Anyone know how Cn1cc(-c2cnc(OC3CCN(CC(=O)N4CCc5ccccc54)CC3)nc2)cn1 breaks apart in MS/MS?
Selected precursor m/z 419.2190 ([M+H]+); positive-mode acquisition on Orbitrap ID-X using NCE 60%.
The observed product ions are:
# STRONG, 30-100%
96.0803 [C6H10N+] / 132.0803 [C9H10N+]
# MEDIUM, 5-30%
98.0960 [C6H12N+]
# WEAK, 0-5%
42.0336 [C2H4N+] / 55.0539 [C4H7+] / 69.0694 [C5H9+] / 124.0753 [C7H10NO+] / 177.0771 [C8H9N4O+] / 229.1083 [C12H13N4O+]
